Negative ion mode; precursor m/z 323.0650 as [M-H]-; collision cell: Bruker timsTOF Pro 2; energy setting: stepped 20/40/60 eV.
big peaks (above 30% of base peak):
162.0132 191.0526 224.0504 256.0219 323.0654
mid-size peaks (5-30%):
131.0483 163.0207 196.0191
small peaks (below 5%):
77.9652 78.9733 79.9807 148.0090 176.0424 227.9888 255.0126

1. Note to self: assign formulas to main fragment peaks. 256.0219 C9H10N3O2S2-, 224.0504 C9H10N3O2S-, 162.0132 C7H4N3S-
2. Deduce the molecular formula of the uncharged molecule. C13H16N4O2S2
3. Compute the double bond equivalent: 8
4. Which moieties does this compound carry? nitrile, sulfonamide, thioether, benzene ring, imidazole
5. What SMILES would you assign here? CCn1c(SCCCC#N)nc2cc(S(N)(=O)=O)ccc21
6. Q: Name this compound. 2-[(3-cyanopropyl)sulfanyl]-1-ethyl-1H-1,3-benzodiazole-5-sulfonamide
